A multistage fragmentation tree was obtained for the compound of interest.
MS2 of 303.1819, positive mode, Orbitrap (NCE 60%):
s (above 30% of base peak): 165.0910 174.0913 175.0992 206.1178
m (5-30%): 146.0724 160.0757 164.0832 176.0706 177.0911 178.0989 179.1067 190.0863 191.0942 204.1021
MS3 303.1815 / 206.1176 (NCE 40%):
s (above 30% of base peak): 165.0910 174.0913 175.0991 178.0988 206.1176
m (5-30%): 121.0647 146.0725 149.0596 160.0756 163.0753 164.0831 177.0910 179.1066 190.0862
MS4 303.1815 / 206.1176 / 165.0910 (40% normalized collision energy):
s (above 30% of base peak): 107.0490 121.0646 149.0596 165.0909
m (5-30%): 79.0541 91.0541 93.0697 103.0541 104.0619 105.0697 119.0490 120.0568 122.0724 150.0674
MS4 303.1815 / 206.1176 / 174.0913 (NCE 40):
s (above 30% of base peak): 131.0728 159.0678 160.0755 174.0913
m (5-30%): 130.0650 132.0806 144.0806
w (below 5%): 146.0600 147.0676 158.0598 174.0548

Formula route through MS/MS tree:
C16H23N4O2+, minus C4H7N3 gives C12H16NO2+, minus C2H3N gives C10H13O2+
C16H23N4O2+, minus C4H7N3 gives C12H16NO2+, minus CH4O gives C11H12NO+
Question: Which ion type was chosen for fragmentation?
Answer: [M+H]+
Question: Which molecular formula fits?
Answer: C16H22N4O2
Question: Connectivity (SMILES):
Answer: COc1cc2c(cc1OC)CN(Cc1nnc(C)n1C)CC2
